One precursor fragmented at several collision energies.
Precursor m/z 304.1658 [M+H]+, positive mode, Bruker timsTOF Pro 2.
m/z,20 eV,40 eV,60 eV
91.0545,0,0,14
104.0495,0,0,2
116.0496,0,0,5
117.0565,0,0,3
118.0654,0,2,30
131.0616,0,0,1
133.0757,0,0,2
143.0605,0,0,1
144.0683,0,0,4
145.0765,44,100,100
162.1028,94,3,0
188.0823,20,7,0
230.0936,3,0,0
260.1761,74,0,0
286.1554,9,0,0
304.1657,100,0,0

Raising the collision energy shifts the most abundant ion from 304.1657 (C16H22N3O3+) to 145.0765 (C9H9N2+).
Base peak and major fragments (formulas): 260.1761 C15H22N3O+; 188.0823 C10H10N3O+; 162.1028 C9H12N3+; 145.0765 C9H9N2+; 118.0654 C8H8N+; 91.0545 C7H7+. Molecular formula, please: C16H21N3O3. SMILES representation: Cc1ccc2[nH]c(CNC(=O)C(C(=O)O)C(C)(C)C)nc2c1.
